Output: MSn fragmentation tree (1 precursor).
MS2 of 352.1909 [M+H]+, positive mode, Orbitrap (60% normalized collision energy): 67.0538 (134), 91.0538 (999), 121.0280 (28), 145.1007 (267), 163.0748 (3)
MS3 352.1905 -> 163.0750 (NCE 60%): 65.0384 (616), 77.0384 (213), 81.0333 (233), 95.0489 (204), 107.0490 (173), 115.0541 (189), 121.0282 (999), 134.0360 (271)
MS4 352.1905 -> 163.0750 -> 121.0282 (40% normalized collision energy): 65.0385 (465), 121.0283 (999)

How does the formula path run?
C22H26NO3+ -(C12H15NO)-> C10H11O2+ -(C3H6)-> C7H5O2+
Formula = C22H25NO3
Class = Benzenoids > Benzene and substituted derivatives > Phenylacetamides
Smiles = CC(NC(=O)C1(c2ccccc2)CCCC1)C1COc2ccccc2O1
